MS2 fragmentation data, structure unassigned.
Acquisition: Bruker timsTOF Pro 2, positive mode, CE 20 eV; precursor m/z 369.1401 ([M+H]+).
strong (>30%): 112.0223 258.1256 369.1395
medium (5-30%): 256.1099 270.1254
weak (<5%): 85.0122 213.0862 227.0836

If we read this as [M+H]+, the neutral should be 369.1401 - 1.0073 = 368.1328 Da.
Elemental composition C16H21FN4O3S (+2.7 ppm, RDBE 8), picked from 104 formulas within 10 ppm.
Interpretation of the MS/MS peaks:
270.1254 C12H17FN3O3+, loss of C4H5NS
258.1256 C11H17FN3O3+, loss of C5H5NS
256.1099 C11H15FN3O3+, loss of C5H7NS
227.0836 C10H12FN2O3+, loss of C6H10N2S
213.0862 C10H14FN2S+, loss of C6H8N2O3
Assign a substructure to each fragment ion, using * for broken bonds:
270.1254 *CN1CC(F)CC1CN(C)C(=O)c1cc(OC)no1
258.1256 *N1CC(F)CC1CN(C)C(=O)c1cc(OC)no1
256.1099 *N1CC(F)CC1CN(C)C(=O)c1cc(OC)no1
227.0836 *C(F)CC(*)CN(C)C(=O)c1cc(OC)no1
These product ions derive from COc1cc(C(=O)N(C)CC2CC(F)CN2Cc2scnc2C)on1, molecular formula C16H21FN4O3S.
